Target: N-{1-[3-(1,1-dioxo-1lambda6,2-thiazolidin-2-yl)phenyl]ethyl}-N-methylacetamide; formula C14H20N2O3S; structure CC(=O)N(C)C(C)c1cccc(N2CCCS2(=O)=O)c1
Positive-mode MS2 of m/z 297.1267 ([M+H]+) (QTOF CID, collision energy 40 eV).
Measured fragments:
dominant: 132.0813 [C9H10N+] | intermediate: 224.0744 [C11H14NO2S+], 158.0970 [C11H12N+], 74.0600 [C3H8NO+], 117.0574 [C8H7N+], 143.0732 [C10H9N+], 130.0657 [C9H8N+] | minor: 105.0701 [C8H9+], 160.1126 [C11H14N+], 131.0742 [C9H9N+], 104.0503 [C7H6N+], 156.0812 [C11H10N+]
CCS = 161.6
